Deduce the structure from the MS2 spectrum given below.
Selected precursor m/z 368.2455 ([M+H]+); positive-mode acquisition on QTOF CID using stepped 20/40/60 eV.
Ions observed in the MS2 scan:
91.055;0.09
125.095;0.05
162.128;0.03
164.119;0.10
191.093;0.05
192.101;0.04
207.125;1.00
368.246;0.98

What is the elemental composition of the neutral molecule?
C21H29N5O
Translate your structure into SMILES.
C(C)C1(c2ccccc2)CN(C(=O)NC2CCc3nnc(C(C)C)n3C2)C1
